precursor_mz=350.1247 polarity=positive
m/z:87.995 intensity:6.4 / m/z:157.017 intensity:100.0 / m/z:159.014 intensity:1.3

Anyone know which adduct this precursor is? [M+H]+
Enter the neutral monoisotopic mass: 349.1169
Suggest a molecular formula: C15H19ClF3N3O
Key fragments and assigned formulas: 157.017 C6H6ClN2O+
RDBE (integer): 6
Notes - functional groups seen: amide; piperidine; pyrazole; trifluoromethyl; aryl chloride
Output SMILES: FC(F)(F)C1CCN(C(=O)c2nn(C)c(C)c2Cl)CC12CCC2
Instrument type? Bruker timsTOF Pro 2
CE: 60 eV
CCS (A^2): 171.7
